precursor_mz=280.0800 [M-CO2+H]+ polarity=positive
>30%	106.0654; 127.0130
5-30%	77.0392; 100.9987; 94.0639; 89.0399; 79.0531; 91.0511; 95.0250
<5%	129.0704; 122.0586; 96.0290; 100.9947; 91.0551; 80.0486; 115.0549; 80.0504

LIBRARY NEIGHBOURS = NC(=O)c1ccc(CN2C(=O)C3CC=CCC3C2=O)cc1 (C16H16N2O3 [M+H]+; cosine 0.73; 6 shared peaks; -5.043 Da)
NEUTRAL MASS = 323.0628
CANDIDATE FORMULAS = C15H14FNO4S (-0.6 ppm), C9H15FN5O3PS (+2.6 ppm), C14H12F2N3O2P (-3.0 ppm); 72 CHNOPSFCl formulas within 10 ppm
FORMULA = C15H14FNO4S
PRECURSOR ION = C14H15FNO2S+
SMILES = Cc1cc(C(=O)O)ccc1NS(=O)(=O)c1cc(F)ccc1C
NAME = 4-(5-fluoro-2-methylbenzenesulfonamido)-3-methylbenzoic acid
INSTRUMENT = Bruker timsTOF Pro 2
COLLISION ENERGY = 60 eV
CCS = 159.7
